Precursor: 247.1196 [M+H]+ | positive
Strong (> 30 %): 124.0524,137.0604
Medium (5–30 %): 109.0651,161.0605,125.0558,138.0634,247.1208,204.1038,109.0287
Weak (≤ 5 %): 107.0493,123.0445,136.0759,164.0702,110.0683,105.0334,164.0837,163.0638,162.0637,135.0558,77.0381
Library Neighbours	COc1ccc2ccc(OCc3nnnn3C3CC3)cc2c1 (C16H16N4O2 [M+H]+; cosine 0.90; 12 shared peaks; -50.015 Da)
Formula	C12H14N4O2
Fragments	137.0604 C8H9O2+; 124.0524 C5H6N3O+; 109.0651 C7H9O+
Smiles	COc1ccc(OCc2nnnn2C2CC2)cc1
Instrument	Bruker timsTOF Pro 2
Collision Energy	20 eV
Ccs	157.0
